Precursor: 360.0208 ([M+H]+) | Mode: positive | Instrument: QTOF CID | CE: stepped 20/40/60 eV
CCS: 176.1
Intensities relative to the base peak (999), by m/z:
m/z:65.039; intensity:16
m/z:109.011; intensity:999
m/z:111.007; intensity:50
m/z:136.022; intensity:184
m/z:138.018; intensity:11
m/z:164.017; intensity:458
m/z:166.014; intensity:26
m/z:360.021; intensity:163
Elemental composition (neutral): C16H10ClN3O3S
Structural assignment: O=c1onc(-c2ccccc2Cl)n1Cc1coc(-c2cccs2)n1
